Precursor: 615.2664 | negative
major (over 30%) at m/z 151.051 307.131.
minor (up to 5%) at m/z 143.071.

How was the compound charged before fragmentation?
[2M-H]-
neutral_monoisotopic_mass:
308.1372
Which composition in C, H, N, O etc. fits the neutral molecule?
C15H20N2O5
Annotate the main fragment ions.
307.131 C15H19N2O5-; 151.051 C7H7N2O2-; 143.071 C7H11O3-
Substructures:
carboxylic acid; amide; pyridine
Report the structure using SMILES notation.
Cn1cc(C(=O)NCC(C(=O)O)C2CCOCC2)ccc1=O
Any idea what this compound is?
3-[(1-methyl-6-oxo-1,6-dihydropyridin-3-yl)formamido]-2-(oxan-4-yl)propanoic acid
Which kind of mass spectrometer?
Bruker timsTOF Pro 2
CE:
60 eV
Collision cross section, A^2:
237.2
